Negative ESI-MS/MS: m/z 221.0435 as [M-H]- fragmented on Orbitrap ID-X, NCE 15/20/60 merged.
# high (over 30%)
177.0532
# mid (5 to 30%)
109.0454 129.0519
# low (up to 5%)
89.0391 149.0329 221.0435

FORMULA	C9H9F3O3
PRECURSOR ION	C9H8F3O3-
SMILES	c1(C(C)C)occ(C(F)(F)F)c1C(=O)O
